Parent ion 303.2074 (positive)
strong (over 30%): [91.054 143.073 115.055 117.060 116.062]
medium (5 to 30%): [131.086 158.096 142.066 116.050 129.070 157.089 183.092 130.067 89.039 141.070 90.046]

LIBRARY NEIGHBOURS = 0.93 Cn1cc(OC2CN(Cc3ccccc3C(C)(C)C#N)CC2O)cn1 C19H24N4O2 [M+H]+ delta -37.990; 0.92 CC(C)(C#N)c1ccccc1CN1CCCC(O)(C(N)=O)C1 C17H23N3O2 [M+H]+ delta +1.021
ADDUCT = [M+H]+
CANDIDATE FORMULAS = C18H26N2O2 (+2.3 ppm), C17H31ClO2 (-3.8 ppm), C15H30N2O2S (-8.9 ppm); 11 CHNOPSFCl formulas within 10 ppm
FORMULA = C18H26N2O2
FRAGMENTS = 143.073 C10H9N+, 131.086 C10H11+, 116.062 C9H8+, 115.055 C9H7+, 91.054 C7H7+
GROUPS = methoxy, tertiary amine, nitrile, benzene ring, pyrrolidine
SMILES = c1cccc(CN2CC(OC)CC2COC)c1C(C)(C)C#N
INSTRUMENT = Bruker timsTOF Pro 2
COLLISION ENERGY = 60 eV
CCS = 167.3
